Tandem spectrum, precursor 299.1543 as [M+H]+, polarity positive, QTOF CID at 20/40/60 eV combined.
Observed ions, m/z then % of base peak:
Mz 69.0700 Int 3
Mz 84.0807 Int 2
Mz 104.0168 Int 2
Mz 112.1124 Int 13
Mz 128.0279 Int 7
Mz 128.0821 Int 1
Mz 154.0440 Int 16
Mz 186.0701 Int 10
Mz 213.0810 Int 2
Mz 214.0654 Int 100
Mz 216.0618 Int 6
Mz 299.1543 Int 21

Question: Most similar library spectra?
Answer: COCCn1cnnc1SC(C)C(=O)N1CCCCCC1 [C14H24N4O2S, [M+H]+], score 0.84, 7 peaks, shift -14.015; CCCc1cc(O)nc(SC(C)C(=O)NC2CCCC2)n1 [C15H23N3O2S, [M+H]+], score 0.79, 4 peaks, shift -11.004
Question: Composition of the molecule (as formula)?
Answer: C13H22N4O2S
Question: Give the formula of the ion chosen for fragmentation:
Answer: C13H23N4O2S+
Question: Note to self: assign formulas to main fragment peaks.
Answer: 214.0654 C8H12N3O2S+; 154.0440 C6H8N3S+; 112.1124 C7H14N+
Question: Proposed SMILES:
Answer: COCCn1cnnc1SC(C)C(=O)NC1CCCC1
